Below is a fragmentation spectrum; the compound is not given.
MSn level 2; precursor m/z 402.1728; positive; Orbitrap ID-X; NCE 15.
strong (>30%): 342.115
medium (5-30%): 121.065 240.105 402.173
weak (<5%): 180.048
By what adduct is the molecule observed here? [M+H]+. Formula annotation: C22H27NO4S. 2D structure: CCCOC(=O)c1c(NC(=O)CCc2ccc(OC)cc2)sc2c1CCCC2.
